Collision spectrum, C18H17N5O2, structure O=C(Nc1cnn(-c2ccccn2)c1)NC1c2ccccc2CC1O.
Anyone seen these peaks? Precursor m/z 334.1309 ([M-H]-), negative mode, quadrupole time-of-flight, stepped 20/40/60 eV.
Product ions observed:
strong [>30%]: 146.0611 [C9H8NO-] 174.0559 [C10H8NO2-] | medium [5-30%]: 130.0421 130.0658 [C9H8N-] 148.0767 [C9H10NO-] 156.0453 [C10H6NO-] 159.0674 [C8H7N4-] 316.1210 [C18H14N5O-]
CCS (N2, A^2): 186.7
